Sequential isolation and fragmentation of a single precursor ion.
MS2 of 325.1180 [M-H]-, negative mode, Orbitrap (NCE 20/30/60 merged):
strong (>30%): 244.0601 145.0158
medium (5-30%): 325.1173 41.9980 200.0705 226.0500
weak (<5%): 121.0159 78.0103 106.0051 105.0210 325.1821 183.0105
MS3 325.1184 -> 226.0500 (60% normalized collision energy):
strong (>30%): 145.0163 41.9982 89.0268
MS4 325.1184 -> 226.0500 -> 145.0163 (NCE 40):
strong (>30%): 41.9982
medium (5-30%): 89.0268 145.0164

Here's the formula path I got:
C18H17N2O4- -(C5H9NO)-> C13H8NO3- -(C5H5O)-> C8H3NO2-
From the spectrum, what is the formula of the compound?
C18H18N2O4
Q: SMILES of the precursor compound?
CC(C)CNC(=O)c1ccc2c(c1)C(=O)N(Cc1ccco1)C2=O
